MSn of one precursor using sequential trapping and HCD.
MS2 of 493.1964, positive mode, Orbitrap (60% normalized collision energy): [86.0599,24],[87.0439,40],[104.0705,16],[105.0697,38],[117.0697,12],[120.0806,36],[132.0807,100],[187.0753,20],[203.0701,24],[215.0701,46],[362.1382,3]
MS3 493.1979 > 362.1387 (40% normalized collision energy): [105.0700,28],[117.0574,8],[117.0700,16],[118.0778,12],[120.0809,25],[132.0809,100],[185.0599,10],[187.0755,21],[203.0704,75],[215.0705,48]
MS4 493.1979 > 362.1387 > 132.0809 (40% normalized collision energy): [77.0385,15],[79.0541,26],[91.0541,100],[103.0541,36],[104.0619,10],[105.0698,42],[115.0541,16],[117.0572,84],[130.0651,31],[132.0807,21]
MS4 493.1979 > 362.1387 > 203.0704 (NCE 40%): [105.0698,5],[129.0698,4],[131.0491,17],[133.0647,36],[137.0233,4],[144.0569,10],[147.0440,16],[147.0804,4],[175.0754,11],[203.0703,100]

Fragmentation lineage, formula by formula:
C27H29N2O7+ -(C5H9NO3)-> C22H20NO4+ -(C13H10O4)-> C9H10N+
C27H29N2O7+ -(C5H9NO3)-> C22H20NO4+ -(C10H9NO)-> C12H11O3+
Name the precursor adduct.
[M+H]+
From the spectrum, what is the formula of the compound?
C27H28N2O7
2D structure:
c12ccc(OCC(=O)NC(Cc3ccccc3)C(=O)NCCCC(=O)O)cc1oc(=O)c1c2CCC1
